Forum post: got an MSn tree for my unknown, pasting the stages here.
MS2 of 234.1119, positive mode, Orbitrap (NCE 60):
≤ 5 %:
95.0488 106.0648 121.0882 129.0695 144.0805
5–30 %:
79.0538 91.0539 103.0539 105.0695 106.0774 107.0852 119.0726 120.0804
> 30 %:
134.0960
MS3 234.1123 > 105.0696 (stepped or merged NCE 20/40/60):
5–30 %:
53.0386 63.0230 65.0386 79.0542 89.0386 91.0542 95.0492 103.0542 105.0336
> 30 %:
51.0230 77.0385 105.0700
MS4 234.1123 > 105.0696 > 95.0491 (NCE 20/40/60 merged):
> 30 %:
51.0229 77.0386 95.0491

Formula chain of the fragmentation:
C13H16NO3+ -(C5H7NO3)-> C8H9+
1. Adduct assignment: [M+H]+
2. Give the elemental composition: C13H15NO3
3. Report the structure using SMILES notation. Cc1ccc(N2CC(C(=O)O)CC2=O)cc1C
